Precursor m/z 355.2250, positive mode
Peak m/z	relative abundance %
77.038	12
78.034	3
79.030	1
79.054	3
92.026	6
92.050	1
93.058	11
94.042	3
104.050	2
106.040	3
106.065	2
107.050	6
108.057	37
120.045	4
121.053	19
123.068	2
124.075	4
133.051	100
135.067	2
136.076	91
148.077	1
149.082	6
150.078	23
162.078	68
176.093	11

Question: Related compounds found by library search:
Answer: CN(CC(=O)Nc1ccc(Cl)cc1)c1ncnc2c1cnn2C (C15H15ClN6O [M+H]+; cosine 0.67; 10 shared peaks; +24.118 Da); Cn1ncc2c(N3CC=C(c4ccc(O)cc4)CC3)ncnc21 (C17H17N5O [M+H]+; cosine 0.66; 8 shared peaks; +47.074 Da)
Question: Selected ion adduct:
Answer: [M+H]+
Question: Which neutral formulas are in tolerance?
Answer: C19H26N6O (+2.6 ppm), C14H32FN4O3P (-5.3 ppm), C14H26F4N6 (+6.3 ppm), C20H31FO4 (-8.2 ppm); 33 CHNOPSFCl formulas within 10 ppm
Question: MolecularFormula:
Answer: C19H26N6O
Question: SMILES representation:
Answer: CC(C)(C)C(CNc1ncnc2c1cnn2C)Nc1cccc(OC)c1
Question: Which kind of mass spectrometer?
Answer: Bruker timsTOF Pro 2
Question: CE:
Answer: 60 eV
Question: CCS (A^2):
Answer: 188.4
